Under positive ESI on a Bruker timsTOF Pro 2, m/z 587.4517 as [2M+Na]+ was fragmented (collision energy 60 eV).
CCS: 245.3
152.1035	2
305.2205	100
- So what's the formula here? C16H30N2O2
- Can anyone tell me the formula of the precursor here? C32H60N4NaO4+
- Note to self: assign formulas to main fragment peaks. 305.2205 C16H30N2NaO2+
